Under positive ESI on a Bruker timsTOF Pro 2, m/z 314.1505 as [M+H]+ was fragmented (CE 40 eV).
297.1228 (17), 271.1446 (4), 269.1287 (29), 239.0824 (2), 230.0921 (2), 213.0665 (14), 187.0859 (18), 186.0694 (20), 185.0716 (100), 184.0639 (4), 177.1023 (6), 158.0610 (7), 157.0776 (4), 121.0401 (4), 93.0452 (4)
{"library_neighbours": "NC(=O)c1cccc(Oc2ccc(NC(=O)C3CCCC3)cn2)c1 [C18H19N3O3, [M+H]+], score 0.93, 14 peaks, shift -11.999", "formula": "C17H19N3O3", "rdbe": "10", "smiles": "CCC(C)C(=O)Nc1ccc(Oc2cccc(C(N)=O)c2)nc1"}
